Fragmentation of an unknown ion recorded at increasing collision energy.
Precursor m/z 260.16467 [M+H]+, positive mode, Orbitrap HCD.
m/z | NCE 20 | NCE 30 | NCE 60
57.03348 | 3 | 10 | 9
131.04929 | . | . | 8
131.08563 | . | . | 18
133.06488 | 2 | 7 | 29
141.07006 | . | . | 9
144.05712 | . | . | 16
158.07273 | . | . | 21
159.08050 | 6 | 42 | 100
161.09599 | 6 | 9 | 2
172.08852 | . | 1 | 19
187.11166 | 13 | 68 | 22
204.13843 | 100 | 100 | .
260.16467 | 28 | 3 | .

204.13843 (C13H18NO+) is most intense at low collision energy but is overtaken by 159.08050 (C11H11O+) at high collision energy.
Q: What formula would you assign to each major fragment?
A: 204.13843 C13H18NO+; 187.11166 C13H15O+; 172.08852 C12H12O+; 159.08050 C11H11O+; 158.07273 C11H10O+; 144.05712 C10H8O+; 133.06488 C9H9O+; 131.08563 C10H11+
Q: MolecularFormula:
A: C16H21NO2
Q: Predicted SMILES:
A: CCC(=O)NCCC1CCc2ccc3c(c21)CCO3
Q: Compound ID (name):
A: Ramelteon
